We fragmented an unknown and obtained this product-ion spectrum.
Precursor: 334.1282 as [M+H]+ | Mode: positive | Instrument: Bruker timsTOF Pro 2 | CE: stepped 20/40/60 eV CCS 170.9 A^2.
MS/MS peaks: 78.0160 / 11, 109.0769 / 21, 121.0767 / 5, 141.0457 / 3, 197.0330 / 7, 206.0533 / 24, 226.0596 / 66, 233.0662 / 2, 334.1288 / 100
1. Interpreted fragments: 226.0596 C10H7F3N3+, 206.0533 C10H6F2N3+, 109.0769 C6H9N2+
2. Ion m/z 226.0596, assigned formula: C10H7F3N3+
3. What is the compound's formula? C16H14F3N5
4. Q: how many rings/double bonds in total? 11
5. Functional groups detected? aniline nitrogen, benzene ring, imidazole, pyrimidine, trifluoromethyl
6. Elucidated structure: Cn1cnc2c1CCN(c1nc(C(F)(F)F)nc3ccccc13)C2
